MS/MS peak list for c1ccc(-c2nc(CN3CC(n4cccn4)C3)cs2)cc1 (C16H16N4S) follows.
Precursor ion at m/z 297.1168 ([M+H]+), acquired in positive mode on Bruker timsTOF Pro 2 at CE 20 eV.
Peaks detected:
297.1177|100.0 <C16H17N4S+>
174.0382|89.4 <C10H8NS+>
229.0802|55.0 <C13H13N2S+>
242.0749|9.0
176.0352|4.3
231.0775|3.6
126.0381|2.0
188.0535|2.0 <C11H10NS+>
